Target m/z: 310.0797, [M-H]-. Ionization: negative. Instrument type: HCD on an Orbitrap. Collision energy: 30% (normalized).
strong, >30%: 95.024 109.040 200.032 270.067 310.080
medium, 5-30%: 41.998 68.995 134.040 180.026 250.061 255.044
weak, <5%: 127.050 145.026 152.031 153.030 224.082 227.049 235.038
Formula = C14H12F3N3O2
Smiles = N(Cc1ccccc1C(F)(F)F)C(=O)c1cnc(OC)nc1
Name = 2-METHOXY-N-{[2-(TRIFLUOROMETHYL)PHENYL]METHYL}PYRIMIDINE-5-CARBOXAMIDE
